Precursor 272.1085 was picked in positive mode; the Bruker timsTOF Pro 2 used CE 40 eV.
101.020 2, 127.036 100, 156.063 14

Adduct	[M+H]+
Formula	C13H15F2NO3
Smiles	CCC(=O)N(CCC(=O)O)Cc1cccc(F)c1F
Name	3-{N-[(2,3-difluorophenyl)methyl]propanamido}propanoic acid
